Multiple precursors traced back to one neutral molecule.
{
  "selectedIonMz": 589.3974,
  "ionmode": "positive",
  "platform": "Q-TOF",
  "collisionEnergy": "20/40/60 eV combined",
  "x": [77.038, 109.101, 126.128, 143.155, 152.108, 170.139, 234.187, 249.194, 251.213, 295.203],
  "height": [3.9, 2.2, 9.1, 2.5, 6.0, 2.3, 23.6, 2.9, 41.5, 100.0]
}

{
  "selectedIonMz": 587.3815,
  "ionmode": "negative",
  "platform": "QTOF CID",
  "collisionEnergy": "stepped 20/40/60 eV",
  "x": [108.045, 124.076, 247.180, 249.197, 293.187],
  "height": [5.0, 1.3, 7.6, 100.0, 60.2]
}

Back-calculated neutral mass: 294.1951 from 589.3974 as [2M+H]+, 294.1944 from 587.3815 as [2M-H]-.
Formula	C16H26N2O3
Fragments	from the [2M-H]- precursor, 293.187 C16H25N2O3-, 249.197 C15H25N2O-, 247.180 C15H23N2O-, 108.045 C6H6NO-
Smiles	NCC1CCC(CNC(=O)C2(C(=O)O)CC=CCC2)CC1
Name	1-({[(1r,4r)-4-(aminomethyl)cyclohexyl]methyl}carbamoyl)cyclohex-3-ene-1-carboxylic acid
